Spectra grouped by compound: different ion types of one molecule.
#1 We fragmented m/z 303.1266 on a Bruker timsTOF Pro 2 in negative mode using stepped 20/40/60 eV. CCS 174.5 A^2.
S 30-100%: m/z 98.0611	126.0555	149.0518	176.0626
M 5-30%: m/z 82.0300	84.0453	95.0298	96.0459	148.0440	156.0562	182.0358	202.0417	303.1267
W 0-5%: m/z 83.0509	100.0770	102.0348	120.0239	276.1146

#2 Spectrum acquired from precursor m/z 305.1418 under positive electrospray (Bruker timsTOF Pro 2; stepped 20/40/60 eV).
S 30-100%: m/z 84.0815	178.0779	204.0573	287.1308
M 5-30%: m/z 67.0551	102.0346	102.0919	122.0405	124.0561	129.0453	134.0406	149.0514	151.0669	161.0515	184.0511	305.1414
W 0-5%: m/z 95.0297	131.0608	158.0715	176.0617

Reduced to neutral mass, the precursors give 304.1339 from 303.1266 as [M-H]-, 304.1345 from 305.1418 as [M+H]+.
Q: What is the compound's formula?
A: C15H17FN4O2
Q: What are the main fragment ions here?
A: from the [M-H]- precursor, 202.0417 C10H5FN3O-, 176.0626 C9H7FN3-, 126.0555 C6H8NO2-, 98.0611 C5H8NO-, 84.0453 C4H6NO-
Q: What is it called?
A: 1-[1-(2-fluorophenyl)-1H-pyrazol-4-yl]-3-[(3-hydroxycyclobutyl)methyl]urea
Q: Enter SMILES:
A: O=C(NCC1CC(O)C1)Nc1cnn(-c2ccccc2F)c1
